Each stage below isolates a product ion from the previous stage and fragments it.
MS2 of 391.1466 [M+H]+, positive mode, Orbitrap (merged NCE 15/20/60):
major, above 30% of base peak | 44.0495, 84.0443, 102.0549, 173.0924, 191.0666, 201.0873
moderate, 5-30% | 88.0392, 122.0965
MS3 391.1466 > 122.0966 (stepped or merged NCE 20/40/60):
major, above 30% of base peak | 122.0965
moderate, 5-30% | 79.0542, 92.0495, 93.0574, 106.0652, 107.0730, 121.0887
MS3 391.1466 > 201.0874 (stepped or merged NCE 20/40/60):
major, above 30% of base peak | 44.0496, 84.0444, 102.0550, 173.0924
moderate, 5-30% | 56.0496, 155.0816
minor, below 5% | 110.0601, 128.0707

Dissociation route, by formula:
C14H23N4O9+ -(C6H10N2O5)-> C8H13N2O4+
1. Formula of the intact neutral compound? C14H22N4O9
2. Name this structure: Epitalon
3. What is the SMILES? CC(N)C(=O)NC(CCC(=O)O)C(=O)NC(CC(=O)O)C(=O)NCC(=O)O
